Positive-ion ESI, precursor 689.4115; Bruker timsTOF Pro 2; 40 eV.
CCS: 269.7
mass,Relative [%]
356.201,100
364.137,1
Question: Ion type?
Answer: [2M+Na]+
Question: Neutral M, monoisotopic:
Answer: 333.2104
Question: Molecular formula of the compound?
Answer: C20H28FNO2
